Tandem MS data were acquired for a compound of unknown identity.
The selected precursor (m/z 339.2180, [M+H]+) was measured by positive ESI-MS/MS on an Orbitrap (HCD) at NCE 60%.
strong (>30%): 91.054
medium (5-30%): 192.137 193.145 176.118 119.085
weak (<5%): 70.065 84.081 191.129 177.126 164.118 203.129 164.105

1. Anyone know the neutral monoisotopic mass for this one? 338.2107
2. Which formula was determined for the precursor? C20H27N4O+
3. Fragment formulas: 193.145 C10H17N4+, 192.137 C10H16N4+, 176.118 C10H14N3+, 119.085 C9H11+, 91.054 C7H7+
4. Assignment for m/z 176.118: C10H14N3+
5. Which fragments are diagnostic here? 91.054 = benzyl/tropylium; 70.065 = pyrrolinium (proline/pyrrolidine immonium)
6. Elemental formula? C20H26N4O
7. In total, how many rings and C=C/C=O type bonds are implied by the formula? 10
8. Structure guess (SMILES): c1ccccc1C(CC)C(=O)NCc1cc(C)nc(N2CCCC2)n1
